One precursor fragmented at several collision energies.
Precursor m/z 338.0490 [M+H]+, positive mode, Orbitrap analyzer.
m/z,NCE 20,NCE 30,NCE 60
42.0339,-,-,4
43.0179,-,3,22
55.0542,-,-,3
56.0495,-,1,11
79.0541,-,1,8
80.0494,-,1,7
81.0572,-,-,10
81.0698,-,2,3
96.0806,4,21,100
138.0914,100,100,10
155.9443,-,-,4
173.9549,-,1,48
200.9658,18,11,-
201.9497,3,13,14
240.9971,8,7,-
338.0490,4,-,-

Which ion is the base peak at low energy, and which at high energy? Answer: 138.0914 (C8H12NO+) and 96.0806 (C6H10N+), respectively.
- What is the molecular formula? C14H16BrN3O2
- Molecular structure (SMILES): Cc1noc(C)c1C(C)(C)NC(=O)c1ccc(Br)cn1
- Proposed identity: 5-bromo-N-[2-(3,5-dimethyl-1,2-oxazol-4-yl)propan-2-yl]pyridine-2-carboxamide
